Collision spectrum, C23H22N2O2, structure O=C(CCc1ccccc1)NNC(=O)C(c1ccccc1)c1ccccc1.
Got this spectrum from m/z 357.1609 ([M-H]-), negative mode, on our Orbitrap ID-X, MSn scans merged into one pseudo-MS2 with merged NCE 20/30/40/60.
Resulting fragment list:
tall [>30%]	189.066 [C10H9N2O2-],167.086 [C13H11-],163.087 [C9H11N2O-],41.998 [CNO-]
medium [5-30%]	357.158 [C23H21N2O2-],165.070 [C13H9-],131.050 [C9H7O-],57.009 [CHN2O-]
